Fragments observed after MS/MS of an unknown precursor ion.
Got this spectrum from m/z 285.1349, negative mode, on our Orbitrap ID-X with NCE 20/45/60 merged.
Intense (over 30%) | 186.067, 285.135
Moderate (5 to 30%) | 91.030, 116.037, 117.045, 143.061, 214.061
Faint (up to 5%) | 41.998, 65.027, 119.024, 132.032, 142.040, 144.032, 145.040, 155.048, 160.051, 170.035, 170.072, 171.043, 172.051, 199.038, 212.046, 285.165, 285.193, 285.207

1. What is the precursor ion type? [M-H]-
2. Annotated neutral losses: C4H9N (pyrrolidine) to 214.061
3. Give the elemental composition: C15H18N4O2
4. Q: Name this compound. N-[1-oxo-1-(pyrrolidin-1-yl)propan-2-yl]-1H-indazole-6-carboxamide
5. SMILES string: CC(NC(=O)c1ccc2cn[nH]c2c1)C(=O)N1CCCC1
